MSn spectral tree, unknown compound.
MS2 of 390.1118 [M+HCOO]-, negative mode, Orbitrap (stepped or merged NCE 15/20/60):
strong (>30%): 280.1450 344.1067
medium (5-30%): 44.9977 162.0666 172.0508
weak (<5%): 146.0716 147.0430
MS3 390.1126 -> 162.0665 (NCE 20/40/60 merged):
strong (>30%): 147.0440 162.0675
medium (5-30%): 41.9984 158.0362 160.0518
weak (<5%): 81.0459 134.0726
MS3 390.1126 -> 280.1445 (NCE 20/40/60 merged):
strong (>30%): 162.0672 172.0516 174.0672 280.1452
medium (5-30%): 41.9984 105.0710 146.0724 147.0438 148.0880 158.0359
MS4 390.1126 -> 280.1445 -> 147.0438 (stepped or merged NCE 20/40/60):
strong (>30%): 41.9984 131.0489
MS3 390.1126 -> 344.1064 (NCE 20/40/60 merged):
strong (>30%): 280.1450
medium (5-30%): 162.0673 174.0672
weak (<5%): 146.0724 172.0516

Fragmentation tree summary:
C18H20N3O5S- -(CH2O4S)-> C17H18N3O-
C18H20N3O5S- -(CH2O2)-> C17H18N3O3S-
1. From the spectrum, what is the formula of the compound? C17H19N3O3S
2. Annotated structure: CC(C(=O)Nc1ccc2c(c1)N(C)S(=O)(=O)N2C)c1ccccc1
